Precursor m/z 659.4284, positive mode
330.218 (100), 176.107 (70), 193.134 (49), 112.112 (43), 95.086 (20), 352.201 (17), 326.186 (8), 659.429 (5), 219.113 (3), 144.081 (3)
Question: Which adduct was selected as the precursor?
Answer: [2M+H]+
Question: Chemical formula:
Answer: C19H27N3O2
Question: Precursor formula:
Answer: C38H55N6O4+
Question: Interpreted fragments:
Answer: 330.218 C19H28N3O2+; 193.134 C11H17N2O+; 176.107 C11H14NO+; 112.112 C7H14N+; 95.086 C7H11+
Question: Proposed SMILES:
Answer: CC(C)C(=O)Nc1cccc(CNC(=O)NCC2CC=CCC2)c1
Question: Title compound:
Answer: N-{3-[({[(cyclohex-3-en-1-yl)methyl]carbamoyl}amino)methyl]phenyl}-2-methylpropanamide
Question: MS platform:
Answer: Bruker timsTOF Pro 2
Question: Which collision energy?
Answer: stepped 20/40/60 eV
Question: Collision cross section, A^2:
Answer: 255.6
